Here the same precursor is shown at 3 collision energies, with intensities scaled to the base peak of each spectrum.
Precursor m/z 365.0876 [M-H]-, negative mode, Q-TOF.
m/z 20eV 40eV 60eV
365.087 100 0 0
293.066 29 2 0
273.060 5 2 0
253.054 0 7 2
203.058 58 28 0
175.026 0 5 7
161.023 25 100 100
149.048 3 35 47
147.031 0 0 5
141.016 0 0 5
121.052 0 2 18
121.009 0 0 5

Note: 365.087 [C16H12F3N4O3-] is the top peak at low CE, replaced by 161.023 [C7H4F3O-] once the energy is high.
Note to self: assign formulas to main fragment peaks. 203.058 C9H7N4O2-; 161.023 C7H4F3O-; 121.052 C5H5N4-. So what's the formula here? C16H13F3N4O3. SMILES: CC(Oc1ccccc1C(F)(F)F)C(=O)Nc1nnc(-c2ccoc2)[nH]1.
